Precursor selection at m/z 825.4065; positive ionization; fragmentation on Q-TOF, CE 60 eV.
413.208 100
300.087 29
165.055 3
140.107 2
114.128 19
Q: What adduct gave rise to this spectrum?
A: [2M+H]+
Q: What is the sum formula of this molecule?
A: C23H28N2O5
Q: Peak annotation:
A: 413.208 C23H29N2O5+, 300.087 C16H14NO5+, 165.055 C9H9O3+, 114.128 C7H16N+
Q: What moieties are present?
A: amide; phenol; methoxy; benzene ring; piperidine
Q: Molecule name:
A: N-[3-(3-ethylpiperidine-1-carbonyl)-4-hydroxyphenyl]-3,5-dimethoxybenzamide
Q: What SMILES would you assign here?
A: N1(C(=O)c2cc(NC(=O)c3cc(OC)cc(OC)c3)ccc2O)CCCC(CC)C1
